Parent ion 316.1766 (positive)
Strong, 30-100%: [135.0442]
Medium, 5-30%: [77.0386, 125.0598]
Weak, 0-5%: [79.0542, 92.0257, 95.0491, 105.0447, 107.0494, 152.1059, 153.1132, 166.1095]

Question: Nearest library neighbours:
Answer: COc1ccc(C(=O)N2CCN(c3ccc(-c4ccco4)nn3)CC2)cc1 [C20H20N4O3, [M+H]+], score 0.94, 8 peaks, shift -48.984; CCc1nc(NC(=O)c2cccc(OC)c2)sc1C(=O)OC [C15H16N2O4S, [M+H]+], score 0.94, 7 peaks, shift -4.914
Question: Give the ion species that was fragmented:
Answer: [M+H]+
Question: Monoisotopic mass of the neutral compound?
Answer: 315.1695
Question: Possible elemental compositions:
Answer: C16H21N5O2 (-0.6 ppm), C11H22ClN9 (+2.1 ppm), C10H27Cl2N7 (-3.7 ppm), C13H27F2NO3S (+4.3 ppm); 12 CHNOPSFCl formulas within 5 ppm
Question: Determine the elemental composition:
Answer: C16H21N5O2
Question: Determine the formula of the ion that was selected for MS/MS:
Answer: C16H22N5O2+
Question: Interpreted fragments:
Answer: 135.0442 C8H7O2+; 95.0491 C6H7O+; 77.0386 C6H5+
Question: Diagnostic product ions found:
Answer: 135.0442 = methylenedioxybenzyl or methoxybenzoyl; 77.0386 = phenyl
Question: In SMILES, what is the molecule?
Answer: COc1ccc(C(=O)Nc2cnc(N(C)C)nc2N(C)C)cc1
Question: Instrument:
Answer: Orbitrap ID-X
Question: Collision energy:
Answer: 60% (normalized)
